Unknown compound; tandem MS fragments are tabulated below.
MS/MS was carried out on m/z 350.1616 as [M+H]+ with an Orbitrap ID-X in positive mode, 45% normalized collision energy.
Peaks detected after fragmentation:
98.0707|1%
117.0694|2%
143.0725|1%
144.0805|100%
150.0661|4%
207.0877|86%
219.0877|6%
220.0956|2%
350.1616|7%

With [M+H]+ as the ion type, we get M = 350.1616 - 1.0073 = 349.1543.
Tolerance 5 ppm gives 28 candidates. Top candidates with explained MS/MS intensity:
C10H21FN9O2P +1.0 ppm, 96%
C19H19N5O2 +1.3 ppm, 98%
C16H20FN5O3 -2.0 ppm, 99%
C19H27NOS2 +2.6 ppm, 97%
Rather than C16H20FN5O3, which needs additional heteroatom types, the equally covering C19H19N5O2 is selected (+1.3 ppm, RDBE 13).
Subformula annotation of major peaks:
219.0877 C10H11N4O2+, loss of C9H9N
207.0877 C9H11N4O2+, loss of C10H9N
150.0661 C7H8N3O+, loss of C12H12N2O
144.0805 C10H10N+, loss of C9H10N4O2
Fragments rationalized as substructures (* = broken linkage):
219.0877 *CNc1ccnc2c1c(=O)n(C)c(=O)n2C
207.0877 *Nc1ccnc2c1c(=O)n(C)c(=O)n2C
144.0805 *CCc1c[nH]c2ccccc12
Structure: Cn1c(=O)c2c(NCCc3c[nH]c4ccccc34)ccnc2n(C)c1=O (C19H19N5O2).
